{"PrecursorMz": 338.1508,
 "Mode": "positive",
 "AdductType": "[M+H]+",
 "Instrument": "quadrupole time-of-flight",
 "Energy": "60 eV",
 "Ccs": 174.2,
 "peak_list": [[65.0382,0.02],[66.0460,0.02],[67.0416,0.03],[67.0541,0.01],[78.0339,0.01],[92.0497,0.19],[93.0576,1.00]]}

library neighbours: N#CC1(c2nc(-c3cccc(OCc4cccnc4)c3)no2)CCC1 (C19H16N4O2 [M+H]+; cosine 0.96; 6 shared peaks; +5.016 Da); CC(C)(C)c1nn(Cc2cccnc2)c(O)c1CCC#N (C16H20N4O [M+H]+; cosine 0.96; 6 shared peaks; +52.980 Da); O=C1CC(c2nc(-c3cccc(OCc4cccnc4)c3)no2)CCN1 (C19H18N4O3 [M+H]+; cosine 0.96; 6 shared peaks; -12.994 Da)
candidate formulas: C19H19N3O3 (+2.6 ppm), C17H16FN7 (-4.7 ppm), C14H25FNO5P (-5.7 ppm); 49 CHNOPSFCl formulas within 10 ppm
formula: C19H19N3O3
smiles: c1cncc(COc2cccc(-c3noc(C4CCOCC4)n3)c2)c1
